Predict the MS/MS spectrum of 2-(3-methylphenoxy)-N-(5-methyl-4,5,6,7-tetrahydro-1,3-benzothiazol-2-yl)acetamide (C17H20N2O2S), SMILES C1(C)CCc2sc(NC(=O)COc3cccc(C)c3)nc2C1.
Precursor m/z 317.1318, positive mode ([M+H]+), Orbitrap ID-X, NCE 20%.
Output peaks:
169.079=68 (C8H13N2S+)
181.079=91 (C9H13N2S+)
209.074=77 (C10H13N2OS+)
317.132=999 (C17H21N2O2S+)
